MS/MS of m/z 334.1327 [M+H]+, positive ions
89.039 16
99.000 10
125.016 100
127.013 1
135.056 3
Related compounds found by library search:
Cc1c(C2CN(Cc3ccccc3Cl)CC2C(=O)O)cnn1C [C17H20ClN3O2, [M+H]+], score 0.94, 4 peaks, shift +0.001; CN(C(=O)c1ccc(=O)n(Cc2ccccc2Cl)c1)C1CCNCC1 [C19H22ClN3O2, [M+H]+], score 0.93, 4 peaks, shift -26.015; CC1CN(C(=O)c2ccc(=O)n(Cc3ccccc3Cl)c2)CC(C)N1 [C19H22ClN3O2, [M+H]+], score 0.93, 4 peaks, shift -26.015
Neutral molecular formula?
C17H20ClN3O2
Determine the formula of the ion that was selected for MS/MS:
C17H21ClN3O2+
Substructures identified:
amide, benzene ring, pyrazole, aryl chloride
Identify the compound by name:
rac-(5R,7S)-N-[(4-chlorophenyl)methyl]-N,5,7-trimethyl-1H,4H,5H,7H-pyrano[3,4-c]pyrazole-3-carboxamide
Predicted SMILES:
CC1Cc2c(C(=O)N(C)Cc3ccc(Cl)cc3)n[nH]c2C(C)O1
MS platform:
Bruker timsTOF Pro 2
CE:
60 eV
